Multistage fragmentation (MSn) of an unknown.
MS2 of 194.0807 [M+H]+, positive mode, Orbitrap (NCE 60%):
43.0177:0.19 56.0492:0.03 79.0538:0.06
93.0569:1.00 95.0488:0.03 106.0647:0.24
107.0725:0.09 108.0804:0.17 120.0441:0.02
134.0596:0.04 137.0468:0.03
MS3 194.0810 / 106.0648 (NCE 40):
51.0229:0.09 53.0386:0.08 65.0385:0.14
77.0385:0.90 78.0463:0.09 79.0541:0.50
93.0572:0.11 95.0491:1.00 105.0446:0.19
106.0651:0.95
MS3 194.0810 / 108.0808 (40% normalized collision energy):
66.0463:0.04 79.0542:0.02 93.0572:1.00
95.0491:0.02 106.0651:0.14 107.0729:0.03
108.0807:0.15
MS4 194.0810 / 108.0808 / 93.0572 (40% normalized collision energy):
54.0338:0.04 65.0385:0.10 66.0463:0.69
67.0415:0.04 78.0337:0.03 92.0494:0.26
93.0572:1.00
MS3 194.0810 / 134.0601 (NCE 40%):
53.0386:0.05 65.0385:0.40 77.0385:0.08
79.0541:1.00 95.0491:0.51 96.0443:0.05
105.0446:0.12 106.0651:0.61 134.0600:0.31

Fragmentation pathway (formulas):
C10H12NO3+, minus C3H4O3 gives C7H8N+
C10H12NO3+, minus C3H2O3 gives C7H10N+, minus CH3 gives C6H7N+
C10H12NO3+, minus C2H4O2 gives C8H8NO+
Formula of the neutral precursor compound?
C10H11NO3
Predicted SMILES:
CC(=O)N(C)c1ccc(C(=O)O)cc1
